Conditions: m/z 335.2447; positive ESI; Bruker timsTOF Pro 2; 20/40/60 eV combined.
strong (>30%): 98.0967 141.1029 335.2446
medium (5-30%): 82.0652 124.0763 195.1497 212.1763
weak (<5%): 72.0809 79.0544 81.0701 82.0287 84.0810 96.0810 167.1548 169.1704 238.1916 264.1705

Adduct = [M+H]+
Formula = C18H30N4O2
Precursor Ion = C18H31N4O2+
Fragments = 212.1763 C11H22N3O+, 141.1029 C7H13N2O+, 124.0763 C7H10NO+, 98.0967 C6H12N+, 82.0652 C5H8N+
Groups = tertiary amine, urea, pyrrolidine
Smiles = Cc1noc(C)c1C(C)NC(=O)N1CCCCC(N2CCCC2)C1
